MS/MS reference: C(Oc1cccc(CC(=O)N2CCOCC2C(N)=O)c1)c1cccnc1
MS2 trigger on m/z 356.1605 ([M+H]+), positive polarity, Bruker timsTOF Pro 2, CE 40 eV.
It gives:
198.092	100	C13H12NO+
226.087	75	C14H12NO2+
86.060	64	C4H8NO+
93.057	51	C6H7N+
311.138	29	C18H19N2O3+
92.050	14	C6H6N+
170.097	13	C12H12N+
203.094	8	C12H13NO2+
181.090	6	C13H11N+
197.084	6	C13H11NO+
85.052	4	C4H7NO+
188.071	3	C11H10NO2+
